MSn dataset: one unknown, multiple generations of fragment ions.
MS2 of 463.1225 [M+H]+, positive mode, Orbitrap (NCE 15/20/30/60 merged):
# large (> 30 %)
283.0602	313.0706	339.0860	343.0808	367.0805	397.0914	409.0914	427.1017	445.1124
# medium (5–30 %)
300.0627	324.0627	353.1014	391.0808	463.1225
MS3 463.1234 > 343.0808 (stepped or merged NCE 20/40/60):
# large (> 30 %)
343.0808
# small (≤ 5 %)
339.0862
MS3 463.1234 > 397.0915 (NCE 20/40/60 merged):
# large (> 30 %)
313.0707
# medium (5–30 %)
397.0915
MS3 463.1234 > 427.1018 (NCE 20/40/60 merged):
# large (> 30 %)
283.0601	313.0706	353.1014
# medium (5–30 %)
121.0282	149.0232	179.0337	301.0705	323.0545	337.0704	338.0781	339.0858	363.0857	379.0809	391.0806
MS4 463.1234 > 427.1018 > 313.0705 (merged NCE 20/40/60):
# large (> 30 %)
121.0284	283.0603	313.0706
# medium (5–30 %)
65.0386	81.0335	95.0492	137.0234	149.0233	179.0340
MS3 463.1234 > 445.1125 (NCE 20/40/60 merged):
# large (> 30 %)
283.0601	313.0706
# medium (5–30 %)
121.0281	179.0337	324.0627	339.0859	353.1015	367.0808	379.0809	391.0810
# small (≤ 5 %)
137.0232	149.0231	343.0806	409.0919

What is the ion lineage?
C22H23O11+ -(C4H8O4)-> C18H15O7+
C22H23O11+ -(CH6O3)-> C21H17O8+
C22H23O11+ -(H4O2)-> C22H19O9+ -(C5H6O3)-> C17H13O6+
C22H23O11+ -(H2O)-> C22H21O10+
1. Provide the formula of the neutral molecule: C22H22O11
2. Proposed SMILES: COc1cc2oc(-c3ccc(O)c(O)c3)cc(=O)c2c(O)c1C1OC(CO)C(O)C(O)C1O
3. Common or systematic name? Swertiajaponin
